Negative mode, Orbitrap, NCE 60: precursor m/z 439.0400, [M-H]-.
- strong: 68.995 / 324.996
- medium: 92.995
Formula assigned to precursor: C16H10ClF6N4O2-
Peak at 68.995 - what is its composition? CF3-
Neutral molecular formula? C16H11ClF6N4O2
Calculate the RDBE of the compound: 10
Identify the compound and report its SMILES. Cn1c2c(c(=O)n(C)c1=O)C(C(F)(F)F)(C(F)(F)F)N=C(c1ccc(Cl)cc1)N2
